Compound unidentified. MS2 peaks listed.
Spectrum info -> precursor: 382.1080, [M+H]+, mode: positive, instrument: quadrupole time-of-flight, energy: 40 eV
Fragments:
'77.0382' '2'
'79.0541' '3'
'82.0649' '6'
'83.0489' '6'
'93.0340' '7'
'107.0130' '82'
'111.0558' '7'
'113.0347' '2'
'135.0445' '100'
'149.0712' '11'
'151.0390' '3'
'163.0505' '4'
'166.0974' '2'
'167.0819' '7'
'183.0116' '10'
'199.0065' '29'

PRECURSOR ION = C16H20N3O6S+
FORMULA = C16H19N3O6S
RDBE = 9
GROUPS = sulfonamide; benzene ring
SMILES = Cc1noc(C2CCC(CNS(=O)(=O)c3cccc4c3OCCO4)O2)n1
